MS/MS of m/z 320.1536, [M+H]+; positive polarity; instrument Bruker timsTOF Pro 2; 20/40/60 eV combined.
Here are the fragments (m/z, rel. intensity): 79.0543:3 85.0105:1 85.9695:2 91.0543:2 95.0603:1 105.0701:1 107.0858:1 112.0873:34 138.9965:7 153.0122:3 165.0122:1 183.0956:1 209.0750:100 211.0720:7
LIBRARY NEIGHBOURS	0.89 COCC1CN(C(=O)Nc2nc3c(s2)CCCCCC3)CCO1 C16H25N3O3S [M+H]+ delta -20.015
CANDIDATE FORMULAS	C14H23ClFN3O2 (+0.1 ppm), C15H21N5OS (-1.1 ppm), C20H18FN3 (-6.7 ppm); 32 CHNOPSFCl formulas within 10 ppm
FORMULA	C15H21N5OS
PRECURSOR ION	C15H22N5OS+
FRAGMENTS	209.0750 C10H13N2OS+, 153.0122 C6H5N2OS+, 138.9965 C5H3N2OS+, 112.0873 C5H10N3+
SMILES	O=C(NCCn1cccn1)Nc1nc2c(s1)CCCCCC2
